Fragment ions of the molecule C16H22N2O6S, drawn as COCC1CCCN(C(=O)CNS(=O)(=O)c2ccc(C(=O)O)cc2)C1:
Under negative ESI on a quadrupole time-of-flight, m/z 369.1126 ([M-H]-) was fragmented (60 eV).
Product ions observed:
- 63.9620;9
- 76.0309;9
- 77.0387;21
- 92.0500;24
- 93.0337;17
- 139.9933;8
- 141.0013;100
- 156.0125;63
